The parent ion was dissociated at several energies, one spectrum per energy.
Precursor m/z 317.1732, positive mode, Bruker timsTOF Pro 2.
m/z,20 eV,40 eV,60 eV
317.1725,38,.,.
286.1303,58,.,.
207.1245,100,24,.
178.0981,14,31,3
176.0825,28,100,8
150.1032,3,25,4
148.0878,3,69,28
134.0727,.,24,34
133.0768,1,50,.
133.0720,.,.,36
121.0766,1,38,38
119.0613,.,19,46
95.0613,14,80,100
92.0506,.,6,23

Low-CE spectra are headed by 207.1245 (C10H15N4O+); high-CE spectra are headed by 95.0613 (C5H7N2+).
ADDUCT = [M+H]+
FORMULA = C15H20N6O2
SMILES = CN1C(=O)CC(NCc2nc(C3CC3)no2)C1c1ccnn1C
